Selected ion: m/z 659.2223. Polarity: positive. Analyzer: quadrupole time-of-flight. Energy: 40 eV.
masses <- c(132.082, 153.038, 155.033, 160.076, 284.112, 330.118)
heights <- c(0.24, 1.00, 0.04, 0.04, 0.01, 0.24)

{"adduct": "[2M+H]+", "precursor_ion": "C36H39N2O6S2+", "formula": "C18H19NO3S", "groups": "carboxylic acid; amide; benzene ring; thiophene", "smiles": "CCc1sc(C(=O)N2CCC(C(=O)O)c3ccccc32)cc1C"}
